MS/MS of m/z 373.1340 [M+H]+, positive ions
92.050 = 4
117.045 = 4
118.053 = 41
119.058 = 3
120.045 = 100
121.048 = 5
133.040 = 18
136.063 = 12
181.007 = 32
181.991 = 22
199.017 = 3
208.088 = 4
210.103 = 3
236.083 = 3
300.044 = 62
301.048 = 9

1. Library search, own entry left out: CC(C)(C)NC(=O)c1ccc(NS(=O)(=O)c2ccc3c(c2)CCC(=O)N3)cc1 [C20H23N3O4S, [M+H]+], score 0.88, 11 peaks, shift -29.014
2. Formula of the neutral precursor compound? C18H20N4O3S
3. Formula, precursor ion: C18H21N4O3S+
4. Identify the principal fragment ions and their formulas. 300.044 C14H10N3O3S+; 120.045 C7H6NO+; 118.053 C7H6N2+
5. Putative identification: N-tert-butyl-4-{1H-pyrrolo[2,3-b]pyridine-3-sulfonamido}benzamide
6. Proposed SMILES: CC(C)(C)NC(=O)c1ccc(NS(=O)(=O)c2c[nH]c3ncccc23)cc1
7. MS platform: Bruker timsTOF Pro 2
8. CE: 40 eV
9. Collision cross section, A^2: 196.7
